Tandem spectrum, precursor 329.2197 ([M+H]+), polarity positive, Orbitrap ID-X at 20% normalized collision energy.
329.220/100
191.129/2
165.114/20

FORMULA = C16H24N8
FRAGMENTS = 165.114 C8H13N4+
SMILES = CN(C)c1ccnc(N2CCN(c3nccc(N(C)C)n3)CC2)n1
